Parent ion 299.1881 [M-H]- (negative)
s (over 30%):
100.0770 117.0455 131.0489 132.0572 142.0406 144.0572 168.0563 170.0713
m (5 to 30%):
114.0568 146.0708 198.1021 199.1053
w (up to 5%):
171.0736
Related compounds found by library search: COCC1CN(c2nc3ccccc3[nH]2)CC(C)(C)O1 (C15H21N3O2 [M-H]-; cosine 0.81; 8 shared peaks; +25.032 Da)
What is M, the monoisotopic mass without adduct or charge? 300.1950
Which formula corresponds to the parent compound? C17H24N4O
What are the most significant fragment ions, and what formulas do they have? 170.0713 C10H8N3-, 168.0563 C10H6N3-, 144.0572 C8H6N3-, 132.0572 C7H6N3-, 100.0770 C5H10NO-
Count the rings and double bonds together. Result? 8
Candidate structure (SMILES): CC(C)(C)C(=O)NC1CCCN(c2nc3ccccc3[nH]2)C1
Chemical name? N-[1-(1H-1,3-benzodiazol-2-yl)piperidin-3-yl]-2,2-dimethylpropanamide
Instrument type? Bruker timsTOF Pro 2
Collision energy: 60 eV
CCS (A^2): 172.2
